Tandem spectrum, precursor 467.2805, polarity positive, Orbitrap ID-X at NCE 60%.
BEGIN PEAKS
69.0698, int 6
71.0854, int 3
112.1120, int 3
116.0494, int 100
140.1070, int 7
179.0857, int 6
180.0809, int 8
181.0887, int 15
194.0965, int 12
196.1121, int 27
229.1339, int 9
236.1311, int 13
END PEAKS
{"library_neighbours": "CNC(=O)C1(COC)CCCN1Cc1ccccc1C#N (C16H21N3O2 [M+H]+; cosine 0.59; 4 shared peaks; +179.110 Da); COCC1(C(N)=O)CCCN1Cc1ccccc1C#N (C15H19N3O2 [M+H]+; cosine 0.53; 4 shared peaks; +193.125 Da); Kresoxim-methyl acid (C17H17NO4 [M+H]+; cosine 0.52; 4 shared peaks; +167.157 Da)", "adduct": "[M+H]+", "neutral_mass": "466.2733", "candidate_formulas": "C30H34N4O (-0.1 ppm), C29H38O5 (+2.8 ppm), C27H40F2O2S (+3.3 ppm); 50 CHNOPSFCl formulas within 5 ppm", "formula": "C30H34N4O", "fragments": "196.1121 C14H14N+, 181.0887 C13H11N+, 116.0494 C8H6N+", "class": "Organoheterocyclic compounds > Diazinanes > Piperazines", "smiles": "N#Cc1ccc(CNC(=O)CCCCCN2CCN(c3ccccc3-c3ccccc3)CC2)cc1"}
